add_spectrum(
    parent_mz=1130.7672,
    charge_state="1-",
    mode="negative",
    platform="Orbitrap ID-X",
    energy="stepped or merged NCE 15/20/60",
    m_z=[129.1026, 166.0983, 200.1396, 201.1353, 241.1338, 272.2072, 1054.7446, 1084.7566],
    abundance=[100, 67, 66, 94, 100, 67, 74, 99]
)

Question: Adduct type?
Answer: [M+HCOO]-
Question: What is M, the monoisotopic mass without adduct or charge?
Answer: 1085.7689
Question: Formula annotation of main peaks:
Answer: 1084.7566 C55H98N13O9-, 1054.7446 C55H96N11O9-, 241.1338 C15H17N2O-
Question: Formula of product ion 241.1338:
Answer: C15H17N2O-
Question: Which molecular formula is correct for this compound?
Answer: C55H99N13O9
Question: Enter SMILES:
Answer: CCCCCCCCCCCCCCCC(=O)NC(CCCCN)C(=O)NC(CCCCN)C(=O)NC(CO)C(=O)NC(CCCN=C(N)N)C(=O)NC(C)C(=O)NC(CC(C)C)C(=O)NC(Cc1ccccc1)C(N)=O
